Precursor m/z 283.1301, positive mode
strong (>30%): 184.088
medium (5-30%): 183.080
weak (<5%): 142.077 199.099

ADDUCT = [M+H-H2O]+
NEUTRAL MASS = 300.1335
FORMULA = C14H16N6O2
SMILES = CC(O)c1ccc(-c2ccc(CNn3nnnc3N)o2)cc1
NAME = 1-[4-(5-{[(5-amino-1H-tetraazol-1-yl)amino]methyl}-2-furyl)phenyl]ethanol
INSTRUMENT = Orbitrap ID-X
COLLISION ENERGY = 20% (normalized)
